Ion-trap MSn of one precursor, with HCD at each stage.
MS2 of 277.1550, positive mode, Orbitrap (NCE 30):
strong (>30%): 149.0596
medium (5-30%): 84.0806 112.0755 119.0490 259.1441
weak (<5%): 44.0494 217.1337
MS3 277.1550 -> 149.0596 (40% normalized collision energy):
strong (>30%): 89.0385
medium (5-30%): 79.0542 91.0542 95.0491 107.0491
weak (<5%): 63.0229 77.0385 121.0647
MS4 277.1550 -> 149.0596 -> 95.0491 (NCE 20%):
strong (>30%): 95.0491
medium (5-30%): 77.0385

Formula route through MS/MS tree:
C15H21N2O3+ -(C6H12N2O)-> C9H9O2+ -(C3H2O)-> C6H7O+
adduct: [M+H]+
formula: C15H20N2O3
smiles: COCc1cccc(C(=O)NC2CCCN(C)C2=O)c1
